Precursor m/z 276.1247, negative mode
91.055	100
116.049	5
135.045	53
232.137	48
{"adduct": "[M-H]-", "formula": "C15H19NO4", "fragments": "232.137 C14H18NO2-, 135.045 C8H7O2-, 91.055 C7H7-", "groups": "carboxylic acid; amide; benzene ring", "smiles": "CC1(NC(=O)Cc2cccc(C(=O)O)c2)CCOCC1", "instrument": "Bruker timsTOF Pro 2", "collision_energy": "40 eV"}
